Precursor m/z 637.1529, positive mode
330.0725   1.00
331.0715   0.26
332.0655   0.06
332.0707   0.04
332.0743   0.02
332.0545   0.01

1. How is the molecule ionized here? [2M+Na]+
2. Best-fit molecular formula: C14H17N3OS2
3. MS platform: Bruker timsTOF Pro 2
4. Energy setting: 60 eV
5. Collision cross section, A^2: 230.1
